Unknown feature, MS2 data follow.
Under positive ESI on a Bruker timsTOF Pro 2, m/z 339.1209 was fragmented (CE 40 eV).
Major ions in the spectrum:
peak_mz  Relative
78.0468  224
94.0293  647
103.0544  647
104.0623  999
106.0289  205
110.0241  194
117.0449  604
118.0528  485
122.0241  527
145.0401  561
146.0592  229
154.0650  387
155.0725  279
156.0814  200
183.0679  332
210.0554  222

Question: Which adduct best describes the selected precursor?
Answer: [M+H]+
Question: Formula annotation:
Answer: C16H14N6O3
Question: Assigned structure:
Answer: O=C(NCCc1cccc([N+](=O)[O-])c1)c1cncc(-n2ccnn2)c1
Question: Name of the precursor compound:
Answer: N-[2-(3-nitrophenyl)ethyl]-5-(1H-1,2,3-triazol-1-yl)pyridine-3-carboxamide
